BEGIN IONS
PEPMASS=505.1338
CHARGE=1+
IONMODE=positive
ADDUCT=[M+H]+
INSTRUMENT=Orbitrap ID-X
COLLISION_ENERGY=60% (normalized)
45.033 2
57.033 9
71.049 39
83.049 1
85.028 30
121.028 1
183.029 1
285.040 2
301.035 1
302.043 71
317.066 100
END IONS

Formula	C24H24O12
Fragments	317.066 C16H13O7+, 302.043 C15H10O7+, 85.028 C4H5O2+, 71.049 C4H7O+, 57.033 C3H5O+
Smiles	COc1cc(O)c2c(=O)c(OC3OC(C)C(O)C(O)C3O)c(-c3ccc(O)cc3)oc2c1OC(C)=O
